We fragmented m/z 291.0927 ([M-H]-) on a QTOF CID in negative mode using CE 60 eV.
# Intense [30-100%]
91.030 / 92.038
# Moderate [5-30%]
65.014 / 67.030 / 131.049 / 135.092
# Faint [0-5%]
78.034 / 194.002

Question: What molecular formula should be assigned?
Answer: C13H16N4O2S
Question: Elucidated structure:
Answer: O=S(=O)(Nc1cccnc1)c1cnn(C2CCCC2)c1
